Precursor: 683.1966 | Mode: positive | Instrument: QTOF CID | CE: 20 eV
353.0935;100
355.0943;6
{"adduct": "[2M+Na]+", "formula": "C17H18N2O3S"}
